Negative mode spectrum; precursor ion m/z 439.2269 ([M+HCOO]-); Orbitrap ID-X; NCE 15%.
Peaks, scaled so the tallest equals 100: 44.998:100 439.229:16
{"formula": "C21H34N2O3S", "rdbe": "6", "groups": "sulfone; urea; piperidine", "smiles": "O=C(NCC12CC3CC(CC(C3)C1)C2)N1CCC2(CC1)CCS(=O)(=O)CC2"}
